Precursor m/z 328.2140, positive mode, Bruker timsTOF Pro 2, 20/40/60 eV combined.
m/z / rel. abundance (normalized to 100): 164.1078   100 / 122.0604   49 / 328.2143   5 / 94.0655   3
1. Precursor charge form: [M+H]+
2. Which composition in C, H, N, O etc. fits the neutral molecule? C18H25N5O
3. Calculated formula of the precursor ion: C18H26N5O+
4. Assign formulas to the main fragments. 164.1078 C10H14NO+; 122.0604 C7H8NO+
5. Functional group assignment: amide; pyrrolidine
6. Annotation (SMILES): Cc1cc(C(=O)N2CCCC2c2ccc(N)nn2)c(C)n1C(C)C
7. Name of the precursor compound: 6-{1-[2,5-dimethyl-1-(propan-2-yl)-1H-pyrrole-3-carbonyl]pyrrolidin-2-yl}pyridazin-3-amine
